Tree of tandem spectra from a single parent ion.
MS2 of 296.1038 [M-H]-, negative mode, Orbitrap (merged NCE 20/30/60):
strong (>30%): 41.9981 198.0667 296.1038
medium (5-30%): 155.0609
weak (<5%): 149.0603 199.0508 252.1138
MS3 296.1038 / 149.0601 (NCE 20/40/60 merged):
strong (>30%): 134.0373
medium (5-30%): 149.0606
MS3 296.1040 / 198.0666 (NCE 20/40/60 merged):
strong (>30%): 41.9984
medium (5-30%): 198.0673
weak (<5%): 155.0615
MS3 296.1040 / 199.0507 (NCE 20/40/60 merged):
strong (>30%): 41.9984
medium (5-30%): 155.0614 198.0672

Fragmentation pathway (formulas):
C16H14N3O3-, minus C5H6O2 gives C11H8N3O-
C16H14N3O3-, minus C5H7NO gives C11H7N2O2-
Composition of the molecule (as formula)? C16H15N3O3
Predicted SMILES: O=C(NCC1(C(=O)O)CC1)c1ccc(-c2ccccn2)nc1
